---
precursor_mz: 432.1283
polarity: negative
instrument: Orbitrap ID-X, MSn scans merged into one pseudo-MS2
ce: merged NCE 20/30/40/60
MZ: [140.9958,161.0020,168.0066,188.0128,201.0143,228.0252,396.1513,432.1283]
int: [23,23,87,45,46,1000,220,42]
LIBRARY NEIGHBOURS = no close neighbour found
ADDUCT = [M+Cl]-
CANDIDATE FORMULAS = C17H21F6N3O (0.0 ppm), C12H27F3N3O6P (-0.1 ppm), C22H21F2N3O2 (-3.2 ppm), C16H28FNO7S (+4.7 ppm); 55 CHNOPSFCl formulas within 5 ppm
FORMULA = C17H21F6N3O
FRAGMENTS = 396.1513 C17H20F6N3O-; 228.0252 C8H4F6N-; 168.0066 C8HF3N-
NEUTRAL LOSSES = ClH (hydrogen chloride) to 396.1513
SMILES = CN(C)C1CCCCC1NC(=O)Nc1cc(C(F)(F)F)cc(C(F)(F)F)c1
